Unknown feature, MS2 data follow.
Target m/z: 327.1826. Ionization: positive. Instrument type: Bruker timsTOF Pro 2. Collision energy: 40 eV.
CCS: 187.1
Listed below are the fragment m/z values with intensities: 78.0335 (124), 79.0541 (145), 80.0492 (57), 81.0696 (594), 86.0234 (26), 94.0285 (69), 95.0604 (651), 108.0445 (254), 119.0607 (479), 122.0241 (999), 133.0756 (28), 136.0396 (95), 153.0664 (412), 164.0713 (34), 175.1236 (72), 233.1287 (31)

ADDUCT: [M+H]+
NEUTRAL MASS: 326.1743
PRECURSOR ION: C18H23N4O2+
FRAGMENTS: 122.0241 C6H4NO2+, 95.0604 C5H7N2+, 81.0696 C6H9+
FORMULA: C18H22N4O2
RDBE: 10
GROUPS: amide; aniline nitrogen; pyridine
SMILES: O=C(NC1CCC(Nc2ccccn2)CC1)c1cc(C2CC2)no1
NAME: 3-cyclopropyl-N-[(1r,4r)-4-[(pyridin-2-yl)amino]cyclohexyl]-1,2-oxazole-5-carboxamide
